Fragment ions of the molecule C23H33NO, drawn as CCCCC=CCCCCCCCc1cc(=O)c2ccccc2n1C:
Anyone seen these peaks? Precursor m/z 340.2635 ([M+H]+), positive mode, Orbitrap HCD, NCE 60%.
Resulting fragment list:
> 30 %: 186.0912 173.0834 340.2629 | 5–30 %: 200.1068 187.0990 | ≤ 5 %: 159.0678 242.1540 228.1382
